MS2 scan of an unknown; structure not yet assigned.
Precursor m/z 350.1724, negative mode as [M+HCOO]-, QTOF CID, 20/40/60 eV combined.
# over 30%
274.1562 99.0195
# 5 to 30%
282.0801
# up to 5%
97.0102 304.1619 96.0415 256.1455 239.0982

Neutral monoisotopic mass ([M+HCOO]-): 350.1724 - 44.9982 = 305.1742 Da
15 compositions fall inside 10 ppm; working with C16H23N3O3 (+0.8 ppm; RDBE 7).
Given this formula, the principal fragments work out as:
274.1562 C15H20N3O2-, loss of C2H4O3
99.0195 C3H3N2O2-, loss of C14H21NO3
These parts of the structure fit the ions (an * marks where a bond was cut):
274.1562 *C(NC(N)=O)C(=O)N1CCC(C)(c2ccccc2)CC1
99.0195 *C(=O)C(*)NC(N)=O
We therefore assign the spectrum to CC1(c2ccccc2)CCN(C(=O)C(CO)NC(N)=O)CC1, a compound of formula C16H23N3O3.
